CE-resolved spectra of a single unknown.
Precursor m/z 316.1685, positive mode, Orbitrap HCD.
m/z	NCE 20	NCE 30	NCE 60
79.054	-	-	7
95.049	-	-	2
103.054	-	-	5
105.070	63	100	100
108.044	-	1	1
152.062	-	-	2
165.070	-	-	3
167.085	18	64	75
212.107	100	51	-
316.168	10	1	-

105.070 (C8H9+) becomes the base peak at high energy, while 212.107 (C14H14NO+) holds that role at low energy.
{"adduct": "[M+H]+", "fragments": "212.107 C14H14NO+; 167.085 C13H11+; 105.070 C8H9+", "formula": "C22H21NO", "smiles": "CC(NC(=O)Cc1ccc(-c2ccccc2)cc1)c1ccccc1"}
